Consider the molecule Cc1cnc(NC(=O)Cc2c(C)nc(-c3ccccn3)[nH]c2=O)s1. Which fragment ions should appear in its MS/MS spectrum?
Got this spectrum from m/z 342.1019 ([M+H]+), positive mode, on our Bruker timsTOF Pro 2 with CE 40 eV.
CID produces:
<pre>
(228.077, 11) [C12H10N3O2+]
(200.082, 100) [C11H10N3O+]
(157.076, 3)
(115.033, 5) [C4H7N2S+]
(105.045, 6) [C6H5N2+]
(96.045, 43)
</pre>
Ion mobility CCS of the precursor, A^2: 179.7
